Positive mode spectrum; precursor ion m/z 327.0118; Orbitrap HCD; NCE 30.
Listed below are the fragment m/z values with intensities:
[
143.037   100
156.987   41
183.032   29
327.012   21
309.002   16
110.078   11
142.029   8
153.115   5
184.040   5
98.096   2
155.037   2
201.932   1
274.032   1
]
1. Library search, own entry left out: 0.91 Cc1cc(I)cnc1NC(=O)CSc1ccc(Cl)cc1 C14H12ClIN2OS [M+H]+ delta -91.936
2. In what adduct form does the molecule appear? [M+H]+
3. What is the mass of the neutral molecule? 326.0047
4. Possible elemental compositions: C14H12Cl2N2OS (-0.7 ppm), C10H7FN6O2S2 (-3.3 ppm), C9H7Cl2F3N6 (-4.9 ppm); 58 CHNOPSFCl formulas within 5 ppm
5. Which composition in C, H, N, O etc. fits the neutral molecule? C14H12Cl2N2OS
6. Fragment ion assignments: 309.002 C14H11Cl2N2S+, 184.040 C8H9ClN2O+, 183.032 C8H8ClN2O+, 156.987 C7H6ClS+, 143.037 C6H8ClN2+
7. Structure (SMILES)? Cc1nc(NC(=O)CSc2ccc(Cl)cc2)ccc1Cl
